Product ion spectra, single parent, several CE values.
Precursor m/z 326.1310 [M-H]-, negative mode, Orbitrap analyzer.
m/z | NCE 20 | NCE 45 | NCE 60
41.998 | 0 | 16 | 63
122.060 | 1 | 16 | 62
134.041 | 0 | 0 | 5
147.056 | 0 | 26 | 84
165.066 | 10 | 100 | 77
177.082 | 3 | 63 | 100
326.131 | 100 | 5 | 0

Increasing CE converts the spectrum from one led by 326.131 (C18H17FN3O2-) to one led by 177.082 (C10H10FN2-).
Fragments	177.082 C10H10FN2-, 165.066 C8H9N2O2-, 147.056 C8H7N2O-, 122.060 C7H8NO-, 41.998 CNO-
Formula	C18H18FN3O2
Smiles	Cc1cc(C)c(C(=O)NCCc2c[nH]c3ccc(F)cc23)c(=O)[nH]1
